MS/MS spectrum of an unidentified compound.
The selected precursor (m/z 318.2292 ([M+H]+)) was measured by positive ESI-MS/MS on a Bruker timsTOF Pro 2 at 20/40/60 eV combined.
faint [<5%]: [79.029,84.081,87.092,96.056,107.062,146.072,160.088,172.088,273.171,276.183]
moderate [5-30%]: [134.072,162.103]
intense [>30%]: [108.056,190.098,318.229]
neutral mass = 317.2216
formula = C17H27N5O
smiles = CC1CN(C(=O)C2CCN(c3cnccn3)CC2)CC1N(C)C
name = N,N,4-trimethyl-1-[1-(pyrazin-2-yl)piperidine-4-carbonyl]pyrrolidin-3-amine
